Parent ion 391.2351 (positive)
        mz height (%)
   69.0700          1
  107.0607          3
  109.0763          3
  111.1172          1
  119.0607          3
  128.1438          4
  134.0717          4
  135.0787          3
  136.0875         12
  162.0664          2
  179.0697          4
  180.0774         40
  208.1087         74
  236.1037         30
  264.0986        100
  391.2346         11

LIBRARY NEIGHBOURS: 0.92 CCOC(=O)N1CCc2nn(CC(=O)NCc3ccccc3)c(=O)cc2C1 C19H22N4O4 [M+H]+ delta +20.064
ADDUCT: [M+H]+
FORMULA: C20H30N4O4
FRAGMENTS: 264.0986 C12H14N3O4+, 208.1087 C10H14N3O2+, 180.0774 C8H10N3O2+
SMILES: CCOC(=O)N1CCc2nn(CC(=O)NC3CCCCCCC3)c(=O)cc2C1
INSTRUMENT: Bruker timsTOF Pro 2
COLLISION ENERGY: 20/40/60 eV combined
CCS: 207.7
